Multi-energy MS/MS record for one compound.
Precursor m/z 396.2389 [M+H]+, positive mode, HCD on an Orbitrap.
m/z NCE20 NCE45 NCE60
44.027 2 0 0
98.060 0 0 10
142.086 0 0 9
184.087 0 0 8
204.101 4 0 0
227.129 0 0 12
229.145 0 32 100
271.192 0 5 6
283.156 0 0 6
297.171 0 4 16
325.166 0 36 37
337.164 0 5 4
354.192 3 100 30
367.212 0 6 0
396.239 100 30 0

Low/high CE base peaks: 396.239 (C22H30N5O2+) / 229.145 (C13H17N4+).
Fragments: 354.192 C19H24N5O2+, 325.166 C18H21N4O2+, 297.171 C17H21N4O+, 229.145 C13H17N4+, 227.129 C13H15N4+
Formula: C22H29N5O2
Smiles: CC(C)n1c(N2CC3CN(C(=O)C4CCC(=O)NC4)CC3C2)nc2ccccc21
